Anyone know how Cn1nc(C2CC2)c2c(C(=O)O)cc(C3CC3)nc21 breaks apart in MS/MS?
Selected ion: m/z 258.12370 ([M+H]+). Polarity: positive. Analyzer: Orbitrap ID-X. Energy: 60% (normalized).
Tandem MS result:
m_z: [91.05384, 117.05706, 130.06486, 143.06021, 145.07597, 154.06488, 155.06006, 157.07603, 168.08092, 169.07593, 170.07100, 171.09190, 172.08681, 184.08693, 196.08693, 198.10263]
h: [38, 42, 40, 35, 40, 48, 34, 49, 39, 60, 49, 40, 39, 46, 56, 100]
ion: [null, null, null, null, null, null, "C10H7N2+", "C10H9N2+", null, "C11H9N2+", "C10H8N3+", null, "C10H10N3+", "C11H10N3+", "C12H10N3+", "C12H12N3+"]
